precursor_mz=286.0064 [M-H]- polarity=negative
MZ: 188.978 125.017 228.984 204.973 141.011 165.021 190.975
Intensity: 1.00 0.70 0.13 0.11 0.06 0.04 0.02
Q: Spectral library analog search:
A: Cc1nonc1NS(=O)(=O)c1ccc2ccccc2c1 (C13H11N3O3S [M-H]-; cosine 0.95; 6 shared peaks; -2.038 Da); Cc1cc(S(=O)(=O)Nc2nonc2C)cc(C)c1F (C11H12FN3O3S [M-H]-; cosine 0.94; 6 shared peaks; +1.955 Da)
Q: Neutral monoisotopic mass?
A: 287.0131
Q: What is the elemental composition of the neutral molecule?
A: C10H10ClN3O3S
Q: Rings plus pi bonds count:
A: 7
Q: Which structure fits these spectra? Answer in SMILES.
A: c1(S(=O)(=O)Nc2nonc2C)ccc(C)c(Cl)c1
Q: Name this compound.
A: 3-chloro-4-methyl-N-(4-methyl-1,2,5-oxadiazol-3-yl)benzene-1-sulfonamide
Q: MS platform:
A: Bruker timsTOF Pro 2
Q: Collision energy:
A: 40 eV
Q: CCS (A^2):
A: 160.0
